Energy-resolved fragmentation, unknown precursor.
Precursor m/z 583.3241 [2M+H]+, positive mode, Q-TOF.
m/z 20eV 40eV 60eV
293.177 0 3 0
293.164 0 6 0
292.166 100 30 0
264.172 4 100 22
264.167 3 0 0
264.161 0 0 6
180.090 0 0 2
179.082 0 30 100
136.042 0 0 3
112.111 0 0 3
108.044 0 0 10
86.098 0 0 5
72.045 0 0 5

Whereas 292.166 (C15H22N3O3+) is the most intense fragment under gentle conditions, 179.082 (C9H11N2O2+) prevails under harsh ones.
Question: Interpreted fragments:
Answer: 292.166 C15H22N3O3+; 264.172 C14H22N3O2+; 179.082 C9H11N2O2+; 108.044 C6H6NO+
Question: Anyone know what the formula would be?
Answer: C15H21N3O3
Question: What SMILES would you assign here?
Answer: CC(C)CC1C(=O)NCCN1C(=O)c1cc(C2CC2)no1
